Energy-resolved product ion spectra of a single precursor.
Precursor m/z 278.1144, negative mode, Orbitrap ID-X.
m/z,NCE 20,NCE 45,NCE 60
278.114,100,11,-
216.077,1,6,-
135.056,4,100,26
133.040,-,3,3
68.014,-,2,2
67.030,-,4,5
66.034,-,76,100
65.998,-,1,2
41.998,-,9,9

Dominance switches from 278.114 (C13H16N3O4-) to 66.034 (C4H4N-) across the collision energy range.
Determine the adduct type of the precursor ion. [M-H]-. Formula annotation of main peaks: 135.056 C7H7N2O-, 66.034 C4H4N-. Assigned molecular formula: C13H17N3O4. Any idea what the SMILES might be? O1CCOCC1CNC(=O)c1cc(=O)[nH]c(C2CC2)n1.
